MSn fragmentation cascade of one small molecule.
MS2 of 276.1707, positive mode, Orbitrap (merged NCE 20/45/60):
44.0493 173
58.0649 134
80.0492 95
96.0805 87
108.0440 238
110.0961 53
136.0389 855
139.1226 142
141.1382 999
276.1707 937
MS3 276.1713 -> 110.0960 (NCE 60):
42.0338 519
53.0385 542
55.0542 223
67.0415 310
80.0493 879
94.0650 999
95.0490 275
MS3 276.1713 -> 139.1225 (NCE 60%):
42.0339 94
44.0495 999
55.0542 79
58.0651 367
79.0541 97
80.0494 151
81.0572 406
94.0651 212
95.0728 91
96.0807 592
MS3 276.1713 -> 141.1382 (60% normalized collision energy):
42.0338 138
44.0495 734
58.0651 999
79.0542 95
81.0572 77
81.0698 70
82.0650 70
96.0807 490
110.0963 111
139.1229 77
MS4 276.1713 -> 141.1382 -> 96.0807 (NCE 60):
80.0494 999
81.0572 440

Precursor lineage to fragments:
C15H22N3O2+ -(C8H10N2O2)-> C7H12N+
C15H22N3O2+ -(C7H7NO2)-> C8H15N2+
C15H22N3O2+ -(C7H5NO2)-> C8H17N2+ -(C2H7N)-> C6H10N+
ADDUCT	[M+H]+
FORMULA	C15H21N3O2
SMILES	c1ncc(CC(=O)N2CC3CN(C)CC3(C)C2)cc1O
